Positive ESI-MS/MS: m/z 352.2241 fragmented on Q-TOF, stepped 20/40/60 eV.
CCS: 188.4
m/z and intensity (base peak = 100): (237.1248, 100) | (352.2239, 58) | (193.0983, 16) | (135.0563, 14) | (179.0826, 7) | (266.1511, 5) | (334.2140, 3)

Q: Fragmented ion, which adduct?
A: [M+H]+
Q: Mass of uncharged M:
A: 351.2158
Q: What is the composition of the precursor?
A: C18H30N3O4+
Q: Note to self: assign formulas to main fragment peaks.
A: 266.1511 C13H20N3O3+; 237.1248 C12H17N2O3+; 193.0983 C10H13N2O2+; 179.0826 C9H11N2O2+; 135.0563 C7H7N2O+
Q: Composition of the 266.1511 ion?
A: C13H20N3O3+
Q: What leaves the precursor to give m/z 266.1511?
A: C5H10O
Q: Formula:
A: C18H29N3O4
Q: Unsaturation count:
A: 6
Q: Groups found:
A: amide, alcohol, methoxy, pyrazole
Q: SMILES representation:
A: COCCn1nc(C(=O)N2CC(C(C)(C)O)C2)c2c1C(C)OC(C)C2
